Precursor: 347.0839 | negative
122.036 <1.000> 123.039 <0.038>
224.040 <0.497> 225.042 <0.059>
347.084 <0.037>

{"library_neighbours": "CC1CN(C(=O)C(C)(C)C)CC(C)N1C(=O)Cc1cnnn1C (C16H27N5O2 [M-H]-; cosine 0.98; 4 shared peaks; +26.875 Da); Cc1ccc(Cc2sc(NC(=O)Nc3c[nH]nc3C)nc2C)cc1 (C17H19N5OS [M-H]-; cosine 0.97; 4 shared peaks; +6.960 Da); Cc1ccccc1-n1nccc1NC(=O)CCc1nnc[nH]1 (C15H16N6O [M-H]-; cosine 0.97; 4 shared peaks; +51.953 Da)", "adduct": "[M-H]-", "neutral_mass": "348.0902", "candidate_formulas": "C14H21ClN2O4S (+0.3 ppm), C10H20O13 (+2.3 ppm), C15H14ClFN6O (+2.9 ppm), C10H20ClF2N4O3P (-5.1 ppm); 109 CHNOPSFCl formulas within 10 ppm", "formula": "C15H14ClFN6O", "smiles": "Cc1n[nH]cc1NC(=O)Nc1ccnn1Cc1ccc(Cl)c(F)c1", "instrument": "Bruker timsTOF Pro 2", "collision_energy": "20 eV", "ccs": "183.2"}
